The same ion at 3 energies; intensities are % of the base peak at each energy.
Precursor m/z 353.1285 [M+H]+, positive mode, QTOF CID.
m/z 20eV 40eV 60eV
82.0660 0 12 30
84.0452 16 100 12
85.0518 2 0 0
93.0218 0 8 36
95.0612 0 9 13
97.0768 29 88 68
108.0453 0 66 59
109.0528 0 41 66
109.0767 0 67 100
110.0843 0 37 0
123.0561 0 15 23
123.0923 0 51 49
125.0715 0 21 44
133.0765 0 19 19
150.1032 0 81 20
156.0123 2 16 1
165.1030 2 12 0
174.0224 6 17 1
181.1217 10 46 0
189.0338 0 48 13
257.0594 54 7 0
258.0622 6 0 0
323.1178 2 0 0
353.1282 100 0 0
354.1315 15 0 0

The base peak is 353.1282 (C15H21N4O4S+) when the collision energy is low and 109.0767 (C6H9N2+) when it is high.
{"formula": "C15H20N4O4S", "smiles": "COc1cncc(S(=O)(=O)NC2CCOC2c2cnn(C)c2C)c1"}
